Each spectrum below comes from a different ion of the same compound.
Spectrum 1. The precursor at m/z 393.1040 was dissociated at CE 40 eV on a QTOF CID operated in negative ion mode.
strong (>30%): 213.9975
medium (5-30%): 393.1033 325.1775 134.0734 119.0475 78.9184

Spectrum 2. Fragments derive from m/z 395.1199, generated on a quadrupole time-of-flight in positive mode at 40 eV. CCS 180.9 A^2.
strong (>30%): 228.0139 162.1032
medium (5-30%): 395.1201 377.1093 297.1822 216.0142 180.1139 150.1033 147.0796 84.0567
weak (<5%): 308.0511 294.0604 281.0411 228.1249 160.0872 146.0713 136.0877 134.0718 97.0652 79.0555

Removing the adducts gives 394.1113 from 393.1040 as [M-H]-, 394.1126 from 395.1199 as [M+H]+.
Q: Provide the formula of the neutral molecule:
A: C16H23BrN6O
Q: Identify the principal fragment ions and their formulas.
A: from the [M+H]+ precursor, 377.1093 C16H22BrN6+; 297.1822 C16H21N6+; 228.0139 C8H11BrN3+; 216.0142 C7H11BrN3+; 162.1032 C9H12N3+
Q: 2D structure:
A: n1(C)cnnc1C1CC(O)C(CNc2nc(C(C)C)ncc2Br)C1
